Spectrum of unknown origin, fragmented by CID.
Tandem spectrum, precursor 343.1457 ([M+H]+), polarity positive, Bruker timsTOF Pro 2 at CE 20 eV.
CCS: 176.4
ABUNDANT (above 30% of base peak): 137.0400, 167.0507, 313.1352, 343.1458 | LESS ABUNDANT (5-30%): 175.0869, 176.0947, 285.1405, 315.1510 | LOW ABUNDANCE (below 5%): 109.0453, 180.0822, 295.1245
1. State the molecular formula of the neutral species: C19H19FN2O3
2. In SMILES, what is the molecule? O=C1NCCN(Cc2cc(F)cc3c2OCOC3)C1c1ccccc1
